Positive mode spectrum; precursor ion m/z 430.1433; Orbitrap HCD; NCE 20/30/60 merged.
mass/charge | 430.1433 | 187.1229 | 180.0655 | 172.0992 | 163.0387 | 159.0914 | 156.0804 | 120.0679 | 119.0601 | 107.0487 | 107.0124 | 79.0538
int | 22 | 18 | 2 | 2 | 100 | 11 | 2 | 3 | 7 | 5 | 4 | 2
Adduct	[M+H]+
Neutral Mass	429.1358
Formula	C21H23N3O5S
Rdbe	12
Smiles	CN1c2ccccc2N(C2CCN(C(=O)c3cccc4c3OCCO4)CC2)S1(=O)=O
